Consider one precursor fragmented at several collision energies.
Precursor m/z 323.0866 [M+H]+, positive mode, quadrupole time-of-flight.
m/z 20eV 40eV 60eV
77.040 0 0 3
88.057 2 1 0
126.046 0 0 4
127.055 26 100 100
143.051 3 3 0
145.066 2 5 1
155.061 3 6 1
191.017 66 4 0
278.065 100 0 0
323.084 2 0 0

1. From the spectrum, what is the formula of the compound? C15H15FN2O3S
2. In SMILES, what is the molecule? NC(=O)C1CC(F)CN1S(=O)(=O)c1cccc2ccccc12
